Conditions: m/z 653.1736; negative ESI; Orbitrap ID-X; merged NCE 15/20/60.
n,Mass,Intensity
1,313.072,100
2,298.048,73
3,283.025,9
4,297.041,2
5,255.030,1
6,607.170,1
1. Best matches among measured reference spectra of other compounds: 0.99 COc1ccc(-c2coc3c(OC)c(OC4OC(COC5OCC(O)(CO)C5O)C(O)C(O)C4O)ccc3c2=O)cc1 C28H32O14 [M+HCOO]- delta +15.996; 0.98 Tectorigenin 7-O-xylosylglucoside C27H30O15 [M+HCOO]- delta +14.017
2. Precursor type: [M+HCOO]-
3. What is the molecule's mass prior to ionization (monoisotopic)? 608.1741
4. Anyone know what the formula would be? C28H32O15
5. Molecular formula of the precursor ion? C29H33O17-
6. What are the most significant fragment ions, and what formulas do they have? 313.072 C17H13O6-, 298.048 C16H10O6-
7. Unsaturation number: 13
8. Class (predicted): Phenylpropanoids and polyketides / Isoflavonoids
9. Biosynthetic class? Shikimates and Phenylpropanoids > Isoflavonoids
10. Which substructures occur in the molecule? phenol; alcohol; methoxy; glycoside; benzene ring
11. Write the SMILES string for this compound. COc1ccc(-c2coc3cc(OC4OC(COC5OCC(O)C(O)C5O)C(O)C(O)C4O)c(OC)c(O)c3c2=O)cc1
12. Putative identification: Kakkalide
